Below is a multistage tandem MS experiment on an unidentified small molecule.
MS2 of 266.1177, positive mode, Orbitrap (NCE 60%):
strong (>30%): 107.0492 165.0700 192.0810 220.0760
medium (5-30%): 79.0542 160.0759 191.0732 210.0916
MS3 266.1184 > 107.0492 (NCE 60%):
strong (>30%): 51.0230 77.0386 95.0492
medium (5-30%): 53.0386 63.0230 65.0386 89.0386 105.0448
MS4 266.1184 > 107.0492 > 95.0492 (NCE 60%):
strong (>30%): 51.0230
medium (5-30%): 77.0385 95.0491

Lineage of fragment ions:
C17H16NO2+ -(C10H9NO)-> C7H7O+ -(C)-> C6H7O+
- What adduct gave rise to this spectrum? [M+H]+
- Give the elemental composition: C17H15NO2
- Structural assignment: CCOc1ccccc1C=C1C(=O)Nc2ccccc21
